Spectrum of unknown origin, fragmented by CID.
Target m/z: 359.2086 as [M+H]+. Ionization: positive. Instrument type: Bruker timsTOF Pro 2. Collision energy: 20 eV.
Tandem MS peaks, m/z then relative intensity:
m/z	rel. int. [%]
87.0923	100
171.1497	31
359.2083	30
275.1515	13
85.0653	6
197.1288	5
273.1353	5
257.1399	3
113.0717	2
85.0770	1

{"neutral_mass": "358.2005", "precursor_ion": "C19H27N4O3+", "fragments": "275.1515 C14H19N4O2+; 273.1353 C14H17N4O2+; 197.1288 C10H17N2O2+; 171.1497 C9H19N2O+; 87.0923 C4H11N2+; 85.0653 C5H9O+", "formula": "C19H26N4O3", "rdbe": "9", "groups": "amide, nitrile, urea, benzene ring, piperazine", "smiles": "CC(C)(C)C(=O)N1CCN(C(=O)NCCOc2ccc(C#N)cc2)CC1"}
